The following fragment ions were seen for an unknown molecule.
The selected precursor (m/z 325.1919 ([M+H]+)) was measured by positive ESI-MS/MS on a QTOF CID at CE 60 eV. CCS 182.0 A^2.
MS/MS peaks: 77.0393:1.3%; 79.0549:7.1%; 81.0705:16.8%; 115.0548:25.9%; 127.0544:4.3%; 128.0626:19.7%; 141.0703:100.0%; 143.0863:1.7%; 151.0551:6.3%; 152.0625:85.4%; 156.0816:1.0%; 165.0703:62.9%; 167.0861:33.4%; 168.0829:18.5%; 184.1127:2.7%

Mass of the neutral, [M+H]+ basis: 325.1919 - 1.0073 = 324.1846 Da
Of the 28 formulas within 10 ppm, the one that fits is C20H24N2O2 (+2.6 ppm, RDBE 10).
Working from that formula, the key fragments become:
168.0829 C12H10N+, loss of C8H15NO2
167.0861 C13H11+, loss of C7H14N2O2
165.0703 C13H9+, loss of C7H16N2O2
152.0625 C12H8+, loss of C8H17N2O2
141.0703 C11H9+, loss of C9H16N2O2
128.0626 C10H8+, loss of C10H17N2O2
81.0705 C6H9+, loss of C14H16N2O2
Bond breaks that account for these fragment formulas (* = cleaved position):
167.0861 *C1CC1c1ccc2ccccc2c1
165.0703 *C1CC1c1ccc2ccccc2c1
152.0625 *CC(*)c1ccc2ccccc2c1
141.0703 *C(*)c1ccc2ccccc2c1
The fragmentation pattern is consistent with O=C(NC1CCCOCC1)NC1CC1c1ccc2ccccc2c1, formula C20H24N2O2.
